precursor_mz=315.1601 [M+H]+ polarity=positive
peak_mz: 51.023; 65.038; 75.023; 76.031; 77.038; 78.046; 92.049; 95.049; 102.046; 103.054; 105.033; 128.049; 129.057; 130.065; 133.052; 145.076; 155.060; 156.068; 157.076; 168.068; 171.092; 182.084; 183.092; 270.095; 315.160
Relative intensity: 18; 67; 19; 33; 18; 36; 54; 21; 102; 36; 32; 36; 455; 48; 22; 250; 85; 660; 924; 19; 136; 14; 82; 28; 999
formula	C20H18N4
smiles	Cc1nc2ccccc2n1C1CN(c2ccnc3ccccc23)C1
instrument	Orbitrap ID-X, MSn scans merged into one pseudo-MS2
collision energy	merged NCE 20/40/45/60
